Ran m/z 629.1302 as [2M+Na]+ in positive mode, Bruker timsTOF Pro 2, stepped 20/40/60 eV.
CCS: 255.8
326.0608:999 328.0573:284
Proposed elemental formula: C13H18ClNO3S
